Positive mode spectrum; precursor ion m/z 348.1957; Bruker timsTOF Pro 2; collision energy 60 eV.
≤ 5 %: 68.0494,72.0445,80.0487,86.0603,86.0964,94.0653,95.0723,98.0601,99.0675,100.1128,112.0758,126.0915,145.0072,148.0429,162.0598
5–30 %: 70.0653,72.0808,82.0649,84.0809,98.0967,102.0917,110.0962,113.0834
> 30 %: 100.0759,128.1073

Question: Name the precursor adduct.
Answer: [M+H]+
Question: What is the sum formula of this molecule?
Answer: C15H29N3O4S
Question: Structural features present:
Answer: amide; tertiary amine; morpholine
Question: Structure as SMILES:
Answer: CCN(CCN1CCOC(C)C1)CC(=O)NC1CCS(=O)(=O)C1
